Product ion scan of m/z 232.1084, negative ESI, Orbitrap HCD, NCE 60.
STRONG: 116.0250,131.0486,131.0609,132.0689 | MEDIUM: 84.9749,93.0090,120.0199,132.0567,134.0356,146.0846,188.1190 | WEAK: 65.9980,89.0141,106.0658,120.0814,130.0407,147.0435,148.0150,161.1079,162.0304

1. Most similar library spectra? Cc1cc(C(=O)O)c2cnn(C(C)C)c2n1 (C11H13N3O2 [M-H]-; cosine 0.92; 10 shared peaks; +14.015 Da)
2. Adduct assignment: [M-H]-
3. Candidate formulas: C7H16ClN7 (+0.5 ppm), C7H15F4N3O (+2.4 ppm), C12H15N3O2 (-3.2 ppm)
4. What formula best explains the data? C12H15N3O2
5. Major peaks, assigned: 188.1190 C11H14N3-, 162.0304 C7H4N3O2-, 147.0435 C7H5N3O-, 134.0356 C6H4N3O-, 132.0567 C7H6N3-, 131.0486 C7H5N3-, 130.0407 C7H4N3-, 116.0250 C6H2N3-
6. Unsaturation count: 7
7. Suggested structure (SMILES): CCC(C)n1ncc2c(C(=O)O)cc(C)nc21
